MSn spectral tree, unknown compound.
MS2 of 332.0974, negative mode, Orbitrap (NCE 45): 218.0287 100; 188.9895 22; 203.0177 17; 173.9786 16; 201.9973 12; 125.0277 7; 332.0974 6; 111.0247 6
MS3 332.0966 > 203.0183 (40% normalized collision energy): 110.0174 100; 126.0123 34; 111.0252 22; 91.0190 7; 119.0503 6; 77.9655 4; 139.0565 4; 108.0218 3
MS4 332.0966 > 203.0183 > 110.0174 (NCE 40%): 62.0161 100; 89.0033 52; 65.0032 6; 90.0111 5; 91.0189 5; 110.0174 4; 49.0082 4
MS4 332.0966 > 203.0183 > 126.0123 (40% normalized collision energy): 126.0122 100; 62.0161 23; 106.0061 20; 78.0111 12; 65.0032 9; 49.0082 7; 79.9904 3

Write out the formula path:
C14H19FNO5S- -(C6H11NO2)-> C8H8FO3S- -(C2H5O2S)-> C6H3FO-
Adduct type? [M-H]-
Which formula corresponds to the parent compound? C14H20FNO5S
Structure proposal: CCOc1ccc(S(=O)(=O)NCC2(O)CCOCC2)cc1F
